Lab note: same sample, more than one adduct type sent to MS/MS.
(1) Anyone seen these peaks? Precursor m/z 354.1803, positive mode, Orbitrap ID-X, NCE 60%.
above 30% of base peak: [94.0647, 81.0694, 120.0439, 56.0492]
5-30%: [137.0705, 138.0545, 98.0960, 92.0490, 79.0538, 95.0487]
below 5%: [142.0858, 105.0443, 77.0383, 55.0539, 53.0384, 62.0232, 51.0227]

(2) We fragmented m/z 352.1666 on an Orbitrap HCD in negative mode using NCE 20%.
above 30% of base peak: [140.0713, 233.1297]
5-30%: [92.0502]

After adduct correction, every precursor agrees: 353.1730 from 354.1803 as [M+H]+, 353.1739 from 352.1666 as [M-H]-.
{"formula": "C20H23N3O3", "fragments": "from the [M+H]+ precursor, 137.0705 C7H9N2O+; 120.0439 C7H6NO+; 94.0647 C6H8N+; 81.0694 C6H9+; 56.0492 C3H6N+", "smiles": "O=C(Nc1ccccc1)NC1CCCC(OC(=O)Nc2ccccc2)C1"}
